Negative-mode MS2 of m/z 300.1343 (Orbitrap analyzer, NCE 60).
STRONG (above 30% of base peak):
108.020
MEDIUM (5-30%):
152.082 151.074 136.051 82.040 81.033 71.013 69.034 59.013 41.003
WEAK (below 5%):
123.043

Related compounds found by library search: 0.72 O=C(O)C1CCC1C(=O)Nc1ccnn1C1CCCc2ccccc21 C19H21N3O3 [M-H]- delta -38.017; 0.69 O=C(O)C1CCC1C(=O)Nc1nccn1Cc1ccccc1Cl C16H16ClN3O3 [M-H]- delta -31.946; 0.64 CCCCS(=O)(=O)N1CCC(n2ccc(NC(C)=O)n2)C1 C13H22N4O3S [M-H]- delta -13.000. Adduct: [M-H]-. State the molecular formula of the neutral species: C16H19N3O3. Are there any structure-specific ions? 59.013 = acetate or sugar cross-ring ion. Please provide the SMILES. Cc1ccccc1Cn1ccc(NC(=O)CCCC(=O)O)n1. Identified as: 5-{[1-(2-methylbenzyl)-1H-pyrazol-3-yl]amino}-5-oxopentanoic acid.
